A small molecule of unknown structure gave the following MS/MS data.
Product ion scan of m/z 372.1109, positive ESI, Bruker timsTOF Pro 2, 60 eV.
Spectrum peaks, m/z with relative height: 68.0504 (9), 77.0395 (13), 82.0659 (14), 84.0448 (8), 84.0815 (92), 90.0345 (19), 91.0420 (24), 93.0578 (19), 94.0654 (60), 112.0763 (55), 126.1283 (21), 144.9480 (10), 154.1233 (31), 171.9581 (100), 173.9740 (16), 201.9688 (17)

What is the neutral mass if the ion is [M+Na]+? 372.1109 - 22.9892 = 349.1217 Da.
With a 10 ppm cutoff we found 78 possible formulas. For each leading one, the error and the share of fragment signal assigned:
C15H19N5O3S +2.3 ppm, 98%
C13H24N3O4PS -2.4 ppm, 100%
C14H24ClN3O3S -2.9 ppm, 100%
C15H19N5O3S and C13H24N3O4PS explain the fragments about equally well. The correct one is C15H19N5O3S (+2.3 ppm, RDBE 9).
Main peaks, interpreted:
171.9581 C7HNaO2S+, loss of C8H18N5O
84.0815 C5H10N+, loss of C10H9N4NaO3S
82.0659 C5H8N+, loss of C10H11N4NaO3S
77.0395 C6H5+, loss of C9H14N5NaO3S; phenyl
68.0504 C4H6N+, loss of C11H13N4NaO3S
Substructures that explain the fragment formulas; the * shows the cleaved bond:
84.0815 *CC1CCN(*)C1
82.0659 *CC1CCN(*)C1
68.0504 *C1CCN(*)C1
The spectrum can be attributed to 5-({1-[(2-methyl-2,3-dihydro-1-benzofuran-5-yl)sulfonyl]pyrrolidin-3-yl}methyl)-1H-1,2,3,4-tetrazole, C15H19N5O3S, CC1Cc2cc(S(=O)(=O)N3CCC(Cc4nnn[nH]4)C3)ccc2O1.
No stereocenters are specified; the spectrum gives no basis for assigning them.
